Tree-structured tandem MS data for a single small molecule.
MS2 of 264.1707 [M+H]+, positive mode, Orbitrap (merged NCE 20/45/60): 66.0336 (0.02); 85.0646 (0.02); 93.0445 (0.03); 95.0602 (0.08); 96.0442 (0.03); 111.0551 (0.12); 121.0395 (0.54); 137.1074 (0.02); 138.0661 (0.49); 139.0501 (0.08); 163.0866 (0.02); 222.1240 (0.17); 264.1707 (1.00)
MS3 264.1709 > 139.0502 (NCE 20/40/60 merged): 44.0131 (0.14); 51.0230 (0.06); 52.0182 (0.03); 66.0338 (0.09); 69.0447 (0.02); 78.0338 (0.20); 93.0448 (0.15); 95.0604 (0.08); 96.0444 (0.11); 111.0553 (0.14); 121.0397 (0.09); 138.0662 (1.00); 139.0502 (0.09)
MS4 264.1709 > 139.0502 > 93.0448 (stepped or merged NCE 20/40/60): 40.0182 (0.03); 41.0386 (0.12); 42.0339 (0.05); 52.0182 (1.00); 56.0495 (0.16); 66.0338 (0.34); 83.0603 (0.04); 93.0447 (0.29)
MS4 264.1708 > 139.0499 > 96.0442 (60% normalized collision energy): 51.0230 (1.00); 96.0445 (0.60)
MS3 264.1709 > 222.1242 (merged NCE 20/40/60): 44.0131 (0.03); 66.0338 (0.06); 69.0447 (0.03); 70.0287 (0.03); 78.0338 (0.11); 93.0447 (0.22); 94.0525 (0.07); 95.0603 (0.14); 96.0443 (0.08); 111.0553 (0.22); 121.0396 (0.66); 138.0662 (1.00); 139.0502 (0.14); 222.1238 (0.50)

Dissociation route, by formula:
C14H22N3O2+ -(C3H6)-> C11H16N3O2+
FORMULA: C14H21N3O2
SMILES: CC(C)Nc1ccc(C(=O)NC2(C)CCOC2)cn1
